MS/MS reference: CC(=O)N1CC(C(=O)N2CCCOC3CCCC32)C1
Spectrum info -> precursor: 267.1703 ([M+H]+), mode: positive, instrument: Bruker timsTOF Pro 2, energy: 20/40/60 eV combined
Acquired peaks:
<MZ>96.0815 112.0763 126.0919 142.1231 154.1233 196.1338 226.1442 267.1708</MZ>
<I>7 5 27 7 100 11 15 19</I>
<ion>"C6H10N+" "C6H10NO+" "C7H12NO+" "C8H16NO+" "C9H16NO+" "C11H18NO2+" "" "C14H23N2O3+"</ion>
CCS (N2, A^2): 168.3
